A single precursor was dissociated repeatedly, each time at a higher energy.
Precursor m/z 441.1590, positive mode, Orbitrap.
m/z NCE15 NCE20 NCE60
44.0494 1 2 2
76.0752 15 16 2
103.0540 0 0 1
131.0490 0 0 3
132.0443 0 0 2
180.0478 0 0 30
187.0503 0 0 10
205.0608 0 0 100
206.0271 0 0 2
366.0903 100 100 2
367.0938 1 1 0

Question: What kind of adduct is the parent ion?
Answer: [M+H]+
Question: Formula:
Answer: C22H24N4O4S
Question: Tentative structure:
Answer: COCCNC(=O)c1c(NC(=O)c2cc(-c3ccccc3O)n[nH]2)sc2c1CCCC2
